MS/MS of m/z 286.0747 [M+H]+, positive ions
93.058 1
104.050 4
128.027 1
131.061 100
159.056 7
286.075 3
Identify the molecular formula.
C15H12ClN3O
Write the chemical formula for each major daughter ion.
159.056 C9H7N2O+, 131.061 C8H7N2+, 104.050 C7H6N+
Q: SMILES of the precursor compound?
O=C(Cc1c[nH]c2ncccc12)Nc1cccc(Cl)c1
MS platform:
Bruker timsTOF Pro 2
Energy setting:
40 eV
Collision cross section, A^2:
173.5
